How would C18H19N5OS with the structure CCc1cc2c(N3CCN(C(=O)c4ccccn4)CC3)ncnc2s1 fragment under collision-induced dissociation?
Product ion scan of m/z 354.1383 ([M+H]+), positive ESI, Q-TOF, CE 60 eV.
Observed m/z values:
78.0342; 100.0 C5H4N+
105.0455; 18.7 C6H5N2+
106.0296; 8.8 C6H4NO+
117.0576; 2.8
118.0651; 4.1
145.0771; 9.8 C9H9N2+
148.0096; 3.1 C7H4N2S+
149.0716; 6.5 C8H9N2O+
150.0256; 3.0 C7H6N2S+
163.0335; 9.4 C8H7N2S+
164.0408; 5.7 C8H8N2S+
175.0873; 5.0 C10H11N2O+
179.0642; 5.0
190.0441; 9.1 C9H8N3S+
191.0518; 28.4
206.0752; 11.2 C10H12N3S+
Ion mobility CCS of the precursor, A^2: 184.3
